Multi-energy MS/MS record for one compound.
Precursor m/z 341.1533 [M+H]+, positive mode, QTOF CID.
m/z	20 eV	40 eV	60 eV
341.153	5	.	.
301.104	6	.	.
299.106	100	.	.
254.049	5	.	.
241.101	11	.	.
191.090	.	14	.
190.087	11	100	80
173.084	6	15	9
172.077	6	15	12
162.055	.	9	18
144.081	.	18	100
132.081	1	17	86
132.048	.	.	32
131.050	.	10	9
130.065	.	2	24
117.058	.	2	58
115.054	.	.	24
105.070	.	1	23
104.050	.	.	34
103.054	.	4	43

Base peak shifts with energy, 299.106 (C13H19N2O4S+) first, then 144.081 (C10H10N+) at the top of the ramp.
Give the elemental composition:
C16H24N2O4S
Can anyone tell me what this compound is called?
N,N-dimethyl-1-[2-(propan-2-yloxy)acetyl]-1,2,3,4-tetrahydroquinoline-7-sulfonamide
Q: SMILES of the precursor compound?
CC(C)OCC(=O)N1CCCc2ccc(S(=O)(=O)N(C)C)cc21
